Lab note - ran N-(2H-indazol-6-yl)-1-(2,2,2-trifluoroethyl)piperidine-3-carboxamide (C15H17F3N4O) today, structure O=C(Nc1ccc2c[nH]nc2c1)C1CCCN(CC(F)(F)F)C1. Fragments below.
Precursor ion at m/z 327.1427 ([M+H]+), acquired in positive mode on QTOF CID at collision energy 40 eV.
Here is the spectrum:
166.084 <100>(C7H11F3N+) 134.072 <22>(C7H8N3+) 138.053 <15>(C5H7F3N+) 126.053 <11>(C4H7F3N+) 146.072 <7> 110.021 <6>(C3H3F3N+) 160.051 <4>(C8H6N3O+) 112.037 <4>(C3H5F3N+) 194.078 <3>(C8H11F3NO+)
CCS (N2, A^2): 176.7
